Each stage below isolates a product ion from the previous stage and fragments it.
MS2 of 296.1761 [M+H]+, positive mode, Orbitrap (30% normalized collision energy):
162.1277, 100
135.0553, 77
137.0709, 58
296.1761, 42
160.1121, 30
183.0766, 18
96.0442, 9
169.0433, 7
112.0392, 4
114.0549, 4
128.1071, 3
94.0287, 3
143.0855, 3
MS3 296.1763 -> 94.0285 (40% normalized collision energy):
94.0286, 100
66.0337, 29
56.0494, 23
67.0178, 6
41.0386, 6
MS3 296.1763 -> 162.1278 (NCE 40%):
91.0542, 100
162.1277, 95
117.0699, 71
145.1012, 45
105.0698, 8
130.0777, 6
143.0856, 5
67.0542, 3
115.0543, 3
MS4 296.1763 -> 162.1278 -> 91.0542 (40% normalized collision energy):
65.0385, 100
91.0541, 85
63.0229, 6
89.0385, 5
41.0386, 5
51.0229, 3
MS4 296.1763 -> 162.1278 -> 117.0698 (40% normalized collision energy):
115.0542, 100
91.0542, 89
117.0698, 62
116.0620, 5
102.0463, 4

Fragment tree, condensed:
C18H22N3O+ -(C13H18N2)-> C5H4NO+
C18H22N3O+ -(C7H6N2O)-> C11H16N+ -(C4H9N)-> C7H7+
C18H22N3O+ -(C7H6N2O)-> C11H16N+ -(C2H7N)-> C9H9+
{"formula": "C18H21N3O", "smiles": "c1(CC2CCN(C(=O)c3cnc(C)nc3C)C2)ccccc1"}
